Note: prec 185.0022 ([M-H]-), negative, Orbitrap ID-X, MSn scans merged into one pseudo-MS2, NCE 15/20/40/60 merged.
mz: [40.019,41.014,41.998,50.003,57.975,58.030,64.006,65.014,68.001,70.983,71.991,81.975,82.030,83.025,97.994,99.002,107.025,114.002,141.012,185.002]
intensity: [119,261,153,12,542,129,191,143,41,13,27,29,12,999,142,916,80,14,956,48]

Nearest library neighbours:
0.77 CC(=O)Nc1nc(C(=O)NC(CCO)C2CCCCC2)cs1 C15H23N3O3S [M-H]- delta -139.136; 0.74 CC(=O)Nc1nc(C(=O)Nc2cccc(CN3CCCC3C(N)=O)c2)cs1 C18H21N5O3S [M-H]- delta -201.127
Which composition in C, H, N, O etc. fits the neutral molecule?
C6H6N2O3S
Assign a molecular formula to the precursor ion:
C6H5N2O3S-
Annotated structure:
CC(=O)Nc1nc(C(=O)O)cs1
